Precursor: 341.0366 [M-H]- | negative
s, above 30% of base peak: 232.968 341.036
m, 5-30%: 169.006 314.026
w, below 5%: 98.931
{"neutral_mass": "342.0441", "formula": "C14H15ClN2O4S", "smiles": "CC1(C)CC1(C#N)NS(=O)(=O)c1cc2c(cc1Cl)OCCO2", "instrument": "Bruker timsTOF Pro 2", "collision_energy": "stepped 20/40/60 eV", "ccs": "250.8"}
